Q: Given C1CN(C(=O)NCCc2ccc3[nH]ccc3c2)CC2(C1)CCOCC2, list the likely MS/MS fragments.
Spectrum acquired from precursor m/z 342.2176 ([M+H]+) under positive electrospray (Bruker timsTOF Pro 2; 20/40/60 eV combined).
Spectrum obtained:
- LARGE (>30%): 144.081	182.118	342.218
- MEDIUM (5-30%): 79.055	91.055	93.071	95.086	96.082	97.065	110.097	117.071	136.113	138.092	152.108	156.139	164.108
